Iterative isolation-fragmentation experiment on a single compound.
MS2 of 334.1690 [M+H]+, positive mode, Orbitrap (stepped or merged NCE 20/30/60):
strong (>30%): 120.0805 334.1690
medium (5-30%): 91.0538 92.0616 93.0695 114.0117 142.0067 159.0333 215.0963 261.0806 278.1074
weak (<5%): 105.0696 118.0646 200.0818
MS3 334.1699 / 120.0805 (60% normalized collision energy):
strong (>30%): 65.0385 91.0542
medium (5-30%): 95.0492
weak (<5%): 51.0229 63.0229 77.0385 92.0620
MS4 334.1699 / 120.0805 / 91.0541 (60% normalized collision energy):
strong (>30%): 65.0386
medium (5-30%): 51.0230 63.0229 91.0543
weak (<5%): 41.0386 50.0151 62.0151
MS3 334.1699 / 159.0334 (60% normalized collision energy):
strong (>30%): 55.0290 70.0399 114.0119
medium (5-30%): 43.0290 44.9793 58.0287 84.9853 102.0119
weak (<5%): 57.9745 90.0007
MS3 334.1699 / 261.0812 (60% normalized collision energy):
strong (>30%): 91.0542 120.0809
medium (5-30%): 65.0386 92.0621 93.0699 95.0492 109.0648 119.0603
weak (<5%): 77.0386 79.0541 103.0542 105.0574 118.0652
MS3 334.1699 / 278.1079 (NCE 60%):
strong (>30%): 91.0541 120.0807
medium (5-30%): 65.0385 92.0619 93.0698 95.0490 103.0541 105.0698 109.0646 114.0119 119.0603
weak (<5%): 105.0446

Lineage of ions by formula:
C16H24N5OS+, minus C8H14N4OS gives C8H10N+, minus CH3N gives C7H7+
C16H24N5OS+, minus C12H17N gives C4H7N4OS+
C16H24N5OS+, minus C4H11N gives C12H13N4OS+
C16H24N5OS+, minus C4H8 gives C12H16N5OS+
{"formula": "C16H23N5OS", "smiles": "Cc1ccc(CNn2cnnc2SCC(=O)NC(C)(C)C)cc1"}
